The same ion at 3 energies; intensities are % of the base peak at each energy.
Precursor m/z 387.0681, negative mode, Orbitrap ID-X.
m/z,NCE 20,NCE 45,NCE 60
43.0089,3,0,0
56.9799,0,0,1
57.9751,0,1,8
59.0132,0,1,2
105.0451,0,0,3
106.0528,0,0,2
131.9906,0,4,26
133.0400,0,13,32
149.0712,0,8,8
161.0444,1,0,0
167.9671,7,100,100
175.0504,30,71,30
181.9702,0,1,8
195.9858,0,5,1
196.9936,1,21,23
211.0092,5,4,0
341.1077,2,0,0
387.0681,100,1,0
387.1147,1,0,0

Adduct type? [M-H]-
Which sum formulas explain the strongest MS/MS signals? 133.0400 C7H5N2O-, 131.9906 C7H2NS-
Q: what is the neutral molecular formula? C18H17ClN4O2S
Identify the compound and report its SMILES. CC(=O)Nc1ccc(NC(=O)CN(C)c2nc3c(Cl)cccc3s2)cc1
